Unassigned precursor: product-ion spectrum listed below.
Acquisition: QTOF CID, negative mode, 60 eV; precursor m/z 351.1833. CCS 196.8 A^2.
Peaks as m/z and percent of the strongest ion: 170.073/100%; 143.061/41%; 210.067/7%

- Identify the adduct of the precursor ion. [M-H]-
- Elemental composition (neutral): C20H24N4O2
- Report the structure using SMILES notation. CC(=O)N1CCC(CCC(=O)Nc2cnc(-c3ccccc3)nc2)CC1
